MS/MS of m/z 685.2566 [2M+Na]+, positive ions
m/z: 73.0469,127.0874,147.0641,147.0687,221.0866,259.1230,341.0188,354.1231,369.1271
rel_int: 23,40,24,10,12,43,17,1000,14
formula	C17H18FN3O3
smiles	O=C(Cc1cccc(F)c1)N1CCCN(C(=O)c2ccon2)CC1
name	2-(3-fluorophenyl)-1-[4-(1,2-oxazole-3-carbonyl)-1,4-diazepan-1-yl]ethan-1-one
instrument	Bruker timsTOF Pro 2
collision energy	60 eV
ccs	238.8
